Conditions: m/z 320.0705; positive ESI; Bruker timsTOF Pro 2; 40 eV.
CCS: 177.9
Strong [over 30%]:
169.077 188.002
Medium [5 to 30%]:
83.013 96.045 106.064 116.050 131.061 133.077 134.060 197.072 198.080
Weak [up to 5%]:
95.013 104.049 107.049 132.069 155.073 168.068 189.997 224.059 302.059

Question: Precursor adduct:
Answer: [M+H]+
Question: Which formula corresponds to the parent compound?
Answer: C14H13N3O4S
Question: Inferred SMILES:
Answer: CNS(=O)(=O)c1cc(C(=O)Nc2cccc3[nH]ccc23)co1
